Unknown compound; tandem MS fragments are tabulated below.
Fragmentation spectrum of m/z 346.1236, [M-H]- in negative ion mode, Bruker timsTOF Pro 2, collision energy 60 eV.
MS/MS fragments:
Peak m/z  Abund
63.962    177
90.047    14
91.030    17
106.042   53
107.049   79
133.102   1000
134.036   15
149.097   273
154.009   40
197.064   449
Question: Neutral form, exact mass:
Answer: 347.1304
Question: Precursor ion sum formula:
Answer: C17H20N3O3S-
Question: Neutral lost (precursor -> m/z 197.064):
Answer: C7H7N3O
Question: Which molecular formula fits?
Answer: C17H21N3O3S
Question: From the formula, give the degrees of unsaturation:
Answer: 9
Question: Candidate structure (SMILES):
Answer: CC(=O)Nc1ncccc1NS(=O)(=O)c1ccc(CC(C)C)cc1
